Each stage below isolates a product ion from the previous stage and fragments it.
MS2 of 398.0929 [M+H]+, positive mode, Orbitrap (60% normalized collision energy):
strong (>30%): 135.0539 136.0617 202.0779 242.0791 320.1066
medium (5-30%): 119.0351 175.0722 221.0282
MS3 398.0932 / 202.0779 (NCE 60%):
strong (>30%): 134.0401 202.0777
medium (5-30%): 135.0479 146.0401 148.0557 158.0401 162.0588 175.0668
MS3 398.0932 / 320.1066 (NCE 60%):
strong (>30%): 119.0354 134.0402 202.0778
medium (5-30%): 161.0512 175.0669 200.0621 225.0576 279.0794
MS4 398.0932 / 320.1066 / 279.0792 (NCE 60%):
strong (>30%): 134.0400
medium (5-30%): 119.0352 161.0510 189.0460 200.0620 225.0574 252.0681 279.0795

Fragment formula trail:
C18H14ClFN7O+, minus C7H5ClN4O gives C11H9FN3+
C18H14ClFN7O+, minus C2H3ClO gives C16H11FN7+, minus C2H3N gives C14H8FN6+
formula	C18H13ClFN7O
name	TM-N1324
smiles	Cc1nn(-c2ncnc3nc[nH]c23)c2c1C(c1ccc(F)cc1Cl)CC(=O)N2
